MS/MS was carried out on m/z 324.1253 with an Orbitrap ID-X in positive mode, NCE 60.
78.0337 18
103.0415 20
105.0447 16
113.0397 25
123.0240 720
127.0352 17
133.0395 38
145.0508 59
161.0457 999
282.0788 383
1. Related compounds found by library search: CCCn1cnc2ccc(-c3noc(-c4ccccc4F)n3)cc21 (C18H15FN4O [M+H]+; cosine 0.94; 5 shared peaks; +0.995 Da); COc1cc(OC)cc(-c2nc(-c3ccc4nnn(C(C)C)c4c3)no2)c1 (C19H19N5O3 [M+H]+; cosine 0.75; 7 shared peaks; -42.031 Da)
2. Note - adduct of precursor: [M+H]+
3. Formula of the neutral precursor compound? C17H14FN5O
4. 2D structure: CC(C)n1nnc2ccc(-c3noc(-c4ccc(F)cc4)n3)cc21
5. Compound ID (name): 6-[5-(4-FLUOROPHENYL)-1,2,4-OXADIAZOL-3-YL]-1-(PROPAN-2-YL)-1H-1,2,3-BENZOTRIAZOLE
